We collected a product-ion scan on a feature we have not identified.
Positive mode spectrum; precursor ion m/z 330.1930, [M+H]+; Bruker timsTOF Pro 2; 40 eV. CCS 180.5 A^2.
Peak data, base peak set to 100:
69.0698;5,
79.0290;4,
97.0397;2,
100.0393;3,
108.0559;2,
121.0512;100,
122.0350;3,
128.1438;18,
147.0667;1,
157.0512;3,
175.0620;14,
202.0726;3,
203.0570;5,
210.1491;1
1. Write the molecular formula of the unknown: C17H23N5O2
2. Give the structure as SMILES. CC1CCCC(C)N(C(=O)CCc2nc(-c3ncccn3)no2)C1
